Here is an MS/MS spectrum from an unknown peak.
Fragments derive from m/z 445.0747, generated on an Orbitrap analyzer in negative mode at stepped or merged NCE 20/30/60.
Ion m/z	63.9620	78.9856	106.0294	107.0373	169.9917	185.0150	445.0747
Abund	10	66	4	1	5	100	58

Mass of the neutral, [M-H]- basis: 445.0747 + 1.0073 = 446.0820 Da
Mass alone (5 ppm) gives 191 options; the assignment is C19H24Cl2N2O4S, error -3.2 ppm, RDBE 8.
Explained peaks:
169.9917 C6H4NO3S-, loss of C13H19Cl2NO
106.0294 C6H4NO-, loss of C13H19Cl2NO3S
78.9856 CH3O2S-, loss of C18H20Cl2N2O2
63.9620 O2S-, loss of C19H23Cl2N2O2
Each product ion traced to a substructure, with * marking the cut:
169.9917 *Oc1ccc(NS(*)(=O)=O)cc1
106.0294 *Nc1ccc(O*)cc1
78.9856 *S(C)(=O)=O
What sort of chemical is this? Benzenoids > Benzene and substituted derivatives > Sulfanilides
Everything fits N(c1ccc(OCC(O)CN(C)CCc2ccc(Cl)c(Cl)c2)cc1)S(C)(=O)=O, a C19H24Cl2N2O4S molecule.
Stereochemistry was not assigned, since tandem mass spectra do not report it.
